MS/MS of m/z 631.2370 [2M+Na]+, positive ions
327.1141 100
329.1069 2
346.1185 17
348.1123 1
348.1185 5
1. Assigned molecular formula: C16H20N2O2S
2. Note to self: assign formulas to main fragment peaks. 327.1141 C16H20N2NaO2S+
3. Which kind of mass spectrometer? Bruker timsTOF Pro 2
4. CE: 40 eV
5. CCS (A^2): 244.0
